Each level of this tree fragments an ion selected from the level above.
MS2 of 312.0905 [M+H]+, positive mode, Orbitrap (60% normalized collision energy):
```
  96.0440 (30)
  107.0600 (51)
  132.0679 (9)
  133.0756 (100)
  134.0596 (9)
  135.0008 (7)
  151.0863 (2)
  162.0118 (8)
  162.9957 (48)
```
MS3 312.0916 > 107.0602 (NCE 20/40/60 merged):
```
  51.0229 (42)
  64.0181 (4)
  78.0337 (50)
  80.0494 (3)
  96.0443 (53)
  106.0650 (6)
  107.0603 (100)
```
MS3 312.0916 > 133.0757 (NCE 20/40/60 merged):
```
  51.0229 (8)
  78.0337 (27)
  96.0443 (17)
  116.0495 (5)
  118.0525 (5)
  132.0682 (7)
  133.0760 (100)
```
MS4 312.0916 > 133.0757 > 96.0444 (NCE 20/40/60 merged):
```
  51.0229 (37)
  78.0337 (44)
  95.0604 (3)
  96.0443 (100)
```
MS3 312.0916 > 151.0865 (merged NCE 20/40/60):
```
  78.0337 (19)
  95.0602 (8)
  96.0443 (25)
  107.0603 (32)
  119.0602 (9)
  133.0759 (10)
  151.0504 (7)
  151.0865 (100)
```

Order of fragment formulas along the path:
C15H14N5OS+ -(C9H7N3OS)-> C6H7N2+
C15H14N5OS+ -(C7H5N3OS)-> C8H9N2+
FORMULA	C15H13N5OS
SMILES	O=C(NC1CN(c2ccccn2)C1)c1ccc2nsnc2c1
